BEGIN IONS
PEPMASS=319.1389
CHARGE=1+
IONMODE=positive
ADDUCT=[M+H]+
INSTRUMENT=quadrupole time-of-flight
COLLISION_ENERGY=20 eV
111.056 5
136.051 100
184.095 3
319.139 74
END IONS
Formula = C13H17F3N4O2
Name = 2,2-dimethyl-N-(3-methylpyridazin-4-yl)-6-(trifluoromethyl)morpholine-4-carboxamide
Smiles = Cc1nnccc1NC(=O)N1CC(C(F)(F)F)OC(C)(C)C1
